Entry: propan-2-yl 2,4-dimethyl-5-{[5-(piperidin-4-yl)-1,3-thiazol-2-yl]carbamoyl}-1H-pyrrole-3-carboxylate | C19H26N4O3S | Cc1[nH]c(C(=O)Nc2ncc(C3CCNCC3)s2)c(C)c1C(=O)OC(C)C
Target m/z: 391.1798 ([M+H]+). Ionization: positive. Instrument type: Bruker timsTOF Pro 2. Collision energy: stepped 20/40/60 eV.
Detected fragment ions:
# tall (>30%)
184.091 [C8H14N3S+]	166.050 [C8H8NO3+]
# medium (5-30%)
208.097 [C11H14NO3+]	108.081 [C7H10N+]	210.070 [C9H12N3OS+]	391.181 [C19H27N4O3S+]
# short (<5%)
96.081 [C6H10N+]	82.066 [C5H8N+]
